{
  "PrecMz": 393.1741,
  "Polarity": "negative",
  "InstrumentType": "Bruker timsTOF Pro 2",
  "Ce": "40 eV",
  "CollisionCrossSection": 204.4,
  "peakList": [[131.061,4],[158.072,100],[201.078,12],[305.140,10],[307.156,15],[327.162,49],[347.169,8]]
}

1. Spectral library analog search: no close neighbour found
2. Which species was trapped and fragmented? [M+HCOO]-
3. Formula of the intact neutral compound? C18H22F2N4O
4. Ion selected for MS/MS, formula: C19H23F2N4O3-
5. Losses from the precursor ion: CH2O2 (formic acid from the adduct) to 347.169
6. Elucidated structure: Cn1cc(-c2cncc(C(=O)NCCC3CCC(F)(F)CC3)c2)cn1
